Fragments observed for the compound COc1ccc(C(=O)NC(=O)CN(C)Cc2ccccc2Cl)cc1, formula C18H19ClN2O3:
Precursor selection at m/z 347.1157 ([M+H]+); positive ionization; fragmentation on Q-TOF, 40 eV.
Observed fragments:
Short (up to 5%): 92.026, 152.071. Medium (5 to 30%): 77.039, 107.049, 168.058, 192.066. Tall (over 30%): 125.015, 134.060, 135.044.
Ion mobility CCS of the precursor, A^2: 182.8
